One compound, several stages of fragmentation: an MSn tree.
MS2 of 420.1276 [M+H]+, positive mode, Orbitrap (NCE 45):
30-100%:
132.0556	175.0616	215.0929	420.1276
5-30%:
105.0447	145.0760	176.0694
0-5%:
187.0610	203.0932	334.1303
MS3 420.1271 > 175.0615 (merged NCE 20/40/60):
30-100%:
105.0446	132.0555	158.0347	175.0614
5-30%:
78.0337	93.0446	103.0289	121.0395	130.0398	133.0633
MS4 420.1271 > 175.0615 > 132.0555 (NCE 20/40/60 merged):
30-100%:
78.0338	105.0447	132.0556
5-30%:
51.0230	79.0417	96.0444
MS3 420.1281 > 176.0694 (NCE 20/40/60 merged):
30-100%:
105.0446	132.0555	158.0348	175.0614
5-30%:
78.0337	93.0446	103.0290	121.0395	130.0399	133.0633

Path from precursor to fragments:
C19H17F3N5O3+ -(C11H10F3NO2)-> C8H7N4O+ -(CHNO)-> C7H6N3+
C19H17F3N5O3+ -(C11H9F3NO2)-> C8H8N4O+
FORMULA	C19H16F3N5O3
SMILES	O=C(Cn1nc(-c2cccnc2)n(C2CC2)c1=O)Nc1ccc(OC(F)(F)F)cc1
